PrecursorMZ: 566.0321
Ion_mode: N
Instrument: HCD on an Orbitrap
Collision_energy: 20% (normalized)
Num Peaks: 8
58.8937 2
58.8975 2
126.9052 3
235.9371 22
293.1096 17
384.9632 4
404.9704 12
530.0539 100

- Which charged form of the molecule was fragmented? [M+Cl]-
- Neutral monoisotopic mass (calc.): 531.0631
- Elemental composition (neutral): C21H21F3IN3O2
- Which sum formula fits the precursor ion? C21H21ClF3IN3O2-
- Key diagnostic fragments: 126.9052 = iodide
- What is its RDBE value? 11
- Structure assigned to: Cobimetinib
- Give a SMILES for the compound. O=C(c1ccc(F)c(F)c1Nc1ccc(I)cc1F)N1CC(O)(C2CCCCN2)C1
